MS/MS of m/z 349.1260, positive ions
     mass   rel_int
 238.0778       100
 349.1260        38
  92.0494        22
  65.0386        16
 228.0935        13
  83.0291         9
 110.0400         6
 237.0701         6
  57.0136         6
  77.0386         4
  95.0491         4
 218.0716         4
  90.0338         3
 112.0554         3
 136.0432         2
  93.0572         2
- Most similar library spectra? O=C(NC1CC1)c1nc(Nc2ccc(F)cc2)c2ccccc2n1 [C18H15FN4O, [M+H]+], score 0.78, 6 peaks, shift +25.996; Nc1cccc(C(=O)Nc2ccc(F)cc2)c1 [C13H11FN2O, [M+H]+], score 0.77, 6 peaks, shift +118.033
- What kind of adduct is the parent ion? [M+H]+
- Exact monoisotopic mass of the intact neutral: 348.1187
- Which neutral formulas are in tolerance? C14H22ClFN4OS (+0.1 ppm), C20H14F2N4 (+0.2 ppm), C13H24Cl2F2N2O2 (+1.2 ppm), C10H23F2N4O3PS (-2.7 ppm); 43 CHNOPSFCl formulas within 5 ppm
- Determine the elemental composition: C20H14F2N4
- Diagnostic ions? 77.0386 = phenyl
- In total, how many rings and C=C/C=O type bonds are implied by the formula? 15
- Predicted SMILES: c1(F)ccc(Nc2nc3ccccc3nc2Nc2ccc(F)cc2)cc1
- MS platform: Orbitrap ID-X, MSn scans merged into one pseudo-MS2
- CE: merged NCE 20/40/60
